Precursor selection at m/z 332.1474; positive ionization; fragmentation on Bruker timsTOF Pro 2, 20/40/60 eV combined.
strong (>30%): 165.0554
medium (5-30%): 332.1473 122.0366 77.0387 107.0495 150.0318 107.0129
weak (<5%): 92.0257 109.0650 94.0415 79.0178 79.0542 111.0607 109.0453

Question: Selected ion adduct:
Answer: [M+H]+
Question: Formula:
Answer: C16H20F3NO3
Question: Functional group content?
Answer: amide, methoxy, benzene ring, trifluoromethyl
Question: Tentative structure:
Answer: COc1ccc(OC)c(C(=O)NC2CCCCC2C(F)(F)F)c1
